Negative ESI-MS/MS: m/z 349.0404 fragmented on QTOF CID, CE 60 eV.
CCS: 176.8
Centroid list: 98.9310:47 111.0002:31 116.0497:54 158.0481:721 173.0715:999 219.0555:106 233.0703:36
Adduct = [M-H]-
Neutral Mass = 350.0492
Precursor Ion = C16H14ClN2O3S-
Fragments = 173.0715 C10H9N2O-; 158.0481 C9H6N2O-; 116.0497 C8H6N-
Formula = C16H15ClN2O3S
Rdbe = 10
Groups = lactam; aniline nitrogen; sulfonamide; benzene ring; aryl chloride
Smiles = CN1CCc2c(NS(=O)(=O)c3ccccc3Cl)cccc2C1=O
